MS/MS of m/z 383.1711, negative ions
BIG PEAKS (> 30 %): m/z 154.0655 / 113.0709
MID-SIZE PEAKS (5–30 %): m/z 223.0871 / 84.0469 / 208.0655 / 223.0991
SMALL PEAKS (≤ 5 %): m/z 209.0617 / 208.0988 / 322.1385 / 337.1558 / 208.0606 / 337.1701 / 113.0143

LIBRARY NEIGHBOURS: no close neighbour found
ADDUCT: [M+HCOO]-
NEUTRAL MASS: 338.1743
CANDIDATE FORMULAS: C12H19FN10O (+0.5 ppm), C15H18N10 (+3.9 ppm), C19H22N4O2 (-4.1 ppm); 36 CHNOPSFCl formulas within 10 ppm
FORMULA: C19H22N4O2
PRECURSOR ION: C20H23N4O4-
SMILES: CC(NC(=O)N1CCNC(=O)C1C)c1ccc(-c2ccncc2)cc1
NAME: 2-methyl-3-oxo-N-{1-[4-(pyridin-4-yl)phenyl]ethyl}piperazine-1-carboxamide
INSTRUMENT: Bruker timsTOF Pro 2
COLLISION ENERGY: 40 eV
CCS: 201.0
